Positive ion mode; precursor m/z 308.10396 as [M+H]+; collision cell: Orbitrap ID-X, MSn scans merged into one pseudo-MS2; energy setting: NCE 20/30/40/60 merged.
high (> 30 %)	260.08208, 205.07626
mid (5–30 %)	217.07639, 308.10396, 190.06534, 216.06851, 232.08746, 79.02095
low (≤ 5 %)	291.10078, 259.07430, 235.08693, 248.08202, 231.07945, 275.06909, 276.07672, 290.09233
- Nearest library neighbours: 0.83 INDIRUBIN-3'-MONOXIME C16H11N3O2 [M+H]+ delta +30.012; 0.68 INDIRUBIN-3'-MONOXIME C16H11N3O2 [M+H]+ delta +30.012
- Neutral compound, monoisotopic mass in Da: 307.0957
- Formulas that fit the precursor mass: C14H14FN3O4 (-0.5 ppm), C14H20ClF2NS (-2.0 ppm), C15H18NO4P (-2.2 ppm), C17H13N3O3 (+3.2 ppm); 22 CHNOPSFCl formulas within 5 ppm
- Which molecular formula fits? C17H13N3O3
- Count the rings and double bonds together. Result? 13
- Which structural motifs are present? methoxy, benzene ring, indole
- In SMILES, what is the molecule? c1cc2[nH]c(O)c(-c3[nH]c4ccccc4c3N=O)c2cc1OC
